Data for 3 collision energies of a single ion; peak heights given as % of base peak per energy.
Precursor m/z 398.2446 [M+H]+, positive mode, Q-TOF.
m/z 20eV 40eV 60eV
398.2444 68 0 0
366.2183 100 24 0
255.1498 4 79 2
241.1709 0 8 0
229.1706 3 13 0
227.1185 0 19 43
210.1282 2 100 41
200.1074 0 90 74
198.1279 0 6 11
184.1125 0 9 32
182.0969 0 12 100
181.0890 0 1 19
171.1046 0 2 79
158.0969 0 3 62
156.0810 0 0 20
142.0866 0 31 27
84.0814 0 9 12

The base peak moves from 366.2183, C22H28N3O2+, at the lowest energy to 182.0969, C13H12N+, at the highest.
fragments: 366.2183 C22H28N3O2+; 255.1498 C16H19N2O+; 229.1706 C15H21N2+; 227.1185 C14H15N2O+; 210.1282 C15H16N+; 198.1279 C14H16N+; 184.1125 C13H14N+; 182.0969 C13H12N+
formula: C23H31N3O3
smiles: CCc1cccc2c(C3CCN(C(=O)C4CCCN(C(=O)OC)C4)CC3)c[nH]c12
name: methyl 3-[4-(7-ethyl-1H-indol-3-yl)piperidine-1-carbonyl]piperidine-1-carboxylate
